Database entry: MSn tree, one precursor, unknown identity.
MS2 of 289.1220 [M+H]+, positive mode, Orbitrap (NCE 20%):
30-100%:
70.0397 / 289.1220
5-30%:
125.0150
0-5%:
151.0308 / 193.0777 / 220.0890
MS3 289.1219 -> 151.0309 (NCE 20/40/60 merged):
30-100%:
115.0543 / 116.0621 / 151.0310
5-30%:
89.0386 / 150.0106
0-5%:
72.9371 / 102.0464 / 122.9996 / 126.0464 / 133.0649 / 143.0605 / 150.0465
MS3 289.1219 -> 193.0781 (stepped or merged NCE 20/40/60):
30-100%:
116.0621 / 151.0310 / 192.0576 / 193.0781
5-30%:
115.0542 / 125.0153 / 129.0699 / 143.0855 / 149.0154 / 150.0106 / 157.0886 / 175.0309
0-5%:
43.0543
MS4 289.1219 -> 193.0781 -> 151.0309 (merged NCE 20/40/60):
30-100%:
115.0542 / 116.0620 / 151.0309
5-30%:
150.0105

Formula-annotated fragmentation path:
C15H18ClN4+ -(C3H4N4)-> C12H14Cl+ -(C3H6)-> C9H8Cl+
{"formula": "C15H17ClN4", "smiles": "CCCCC(C#N)(Cn1cncn1)c1ccc(Cl)cc1", "name": "Myclobutanil"}
